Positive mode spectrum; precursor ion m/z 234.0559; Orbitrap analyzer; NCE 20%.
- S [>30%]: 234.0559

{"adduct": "[M+H]+", "candidate_formulas": "C10H10F3NS (+0.1 ppm), C12H8FNO3 (-0.8 ppm), C7H9ClFN5O (+2.8 ppm), C7H8F5NO2 (+4.7 ppm); 10 CHNOPSFCl formulas within 5 ppm", "formula": "C12H8FNO3"}
